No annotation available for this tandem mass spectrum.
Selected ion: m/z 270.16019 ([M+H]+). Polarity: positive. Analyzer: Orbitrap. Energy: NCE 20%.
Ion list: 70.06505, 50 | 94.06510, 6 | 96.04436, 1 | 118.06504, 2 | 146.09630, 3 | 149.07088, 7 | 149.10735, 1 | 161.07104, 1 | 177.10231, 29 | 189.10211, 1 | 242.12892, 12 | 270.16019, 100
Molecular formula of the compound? C16H19N3O
Annotated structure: N#CC1(CC(=O)N2CCC(Nc3ccccc3)C2)CC1
